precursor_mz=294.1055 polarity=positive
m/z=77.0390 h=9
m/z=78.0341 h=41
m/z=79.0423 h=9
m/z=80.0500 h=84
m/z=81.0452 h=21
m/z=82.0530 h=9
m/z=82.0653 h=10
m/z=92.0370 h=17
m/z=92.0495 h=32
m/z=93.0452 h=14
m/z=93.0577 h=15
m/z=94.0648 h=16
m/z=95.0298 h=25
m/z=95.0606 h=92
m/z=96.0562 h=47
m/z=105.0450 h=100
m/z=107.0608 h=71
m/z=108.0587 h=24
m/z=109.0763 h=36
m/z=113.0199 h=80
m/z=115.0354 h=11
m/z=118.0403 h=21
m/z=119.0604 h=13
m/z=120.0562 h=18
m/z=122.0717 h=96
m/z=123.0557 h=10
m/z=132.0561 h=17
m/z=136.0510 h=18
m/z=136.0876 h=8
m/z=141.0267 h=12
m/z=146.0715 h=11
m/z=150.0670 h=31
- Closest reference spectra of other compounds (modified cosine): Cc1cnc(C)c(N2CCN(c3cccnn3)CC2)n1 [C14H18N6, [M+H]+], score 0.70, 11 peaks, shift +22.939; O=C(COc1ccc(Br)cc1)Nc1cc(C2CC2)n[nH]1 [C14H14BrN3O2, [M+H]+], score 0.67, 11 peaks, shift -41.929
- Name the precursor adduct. [M+H]+
- Anyone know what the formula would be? C14H13F2N3O2
- Major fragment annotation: 122.0717 C6H8N3+, 113.0199 C6H3F2+, 107.0608 C6H7N2+, 105.0450 C6H5N2+, 95.0606 C5H7N2+
- Structure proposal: O=C(COc1ccc(F)c(F)c1)Nc1n[nH]cc1C1CC1
- MS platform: Bruker timsTOF Pro 2
- CE: 60 eV
- Collision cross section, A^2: 168.5
